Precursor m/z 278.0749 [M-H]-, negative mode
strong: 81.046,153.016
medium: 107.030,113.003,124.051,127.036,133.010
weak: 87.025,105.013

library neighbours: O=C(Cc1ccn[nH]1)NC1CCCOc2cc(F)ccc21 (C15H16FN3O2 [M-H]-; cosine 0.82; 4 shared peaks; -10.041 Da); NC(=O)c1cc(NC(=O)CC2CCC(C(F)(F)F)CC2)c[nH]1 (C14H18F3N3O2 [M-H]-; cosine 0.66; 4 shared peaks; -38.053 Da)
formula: C13H11F2N3O2
fragments: 153.016 C8H3F2O-; 133.010 C8H2FO-; 127.036 C7H5F2-; 124.051 C5H6N3O-; 113.003 C8HO-; 107.030 C7H4F-; 81.046 C4H5N2-
name: 2-(3,4-difluorophenyl)-N-(6-methyl-2-oxo-1,2-dihydropyrimidin-4-yl)acetamide
smiles: n1c(NC(=O)Cc2ccc(F)c(F)c2)cc(C)[nH]c1=O
instrument: Bruker timsTOF Pro 2
collision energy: 60 eV
ccs: 163.6
